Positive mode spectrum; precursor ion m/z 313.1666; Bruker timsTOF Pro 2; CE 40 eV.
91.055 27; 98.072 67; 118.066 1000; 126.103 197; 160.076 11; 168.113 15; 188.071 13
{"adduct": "[M+H]+", "formula": "C17H20N4O2", "precursor_ion": "C17H21N4O2+", "fragments": "126.103 C6H12N3+, 118.066 C8H8N+, 98.072 C4H8N3+", "diagnostic_ions": "91.055 = benzyl/tropylium", "groups": "amide; benzene ring; pyrazole", "smiles": "CCn1ncc(C)c1NC(=O)C1Cc2ccccc2N1C(C)=O"}
